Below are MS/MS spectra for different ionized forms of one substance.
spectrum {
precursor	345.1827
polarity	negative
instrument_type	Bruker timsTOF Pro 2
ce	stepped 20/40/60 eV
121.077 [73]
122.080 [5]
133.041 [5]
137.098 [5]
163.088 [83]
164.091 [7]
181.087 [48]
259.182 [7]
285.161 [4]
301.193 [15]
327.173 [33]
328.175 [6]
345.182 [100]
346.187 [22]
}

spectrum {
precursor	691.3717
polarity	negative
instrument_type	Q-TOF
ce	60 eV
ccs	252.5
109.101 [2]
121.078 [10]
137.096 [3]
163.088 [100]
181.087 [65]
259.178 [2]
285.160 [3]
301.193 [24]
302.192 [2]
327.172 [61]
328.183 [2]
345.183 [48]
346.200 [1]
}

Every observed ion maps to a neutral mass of 346.1900 from 345.1827 as [M-H]-, 346.1895 from 691.3717 as [2M-H]-.
Question: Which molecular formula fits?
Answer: C19H26N2O4
Question: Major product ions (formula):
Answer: from the [M-H]- precursor, 327.173 C19H23N2O3-, 301.193 C18H25N2O2-, 181.087 C10H13O3-, 163.088 C9H11N2O-, 121.077 C7H9N2-
Question: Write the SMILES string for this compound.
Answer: C1CCCCCC1(CC(=O)Nc1ccc(C)c(NC(C)=O)c1)C(=O)O
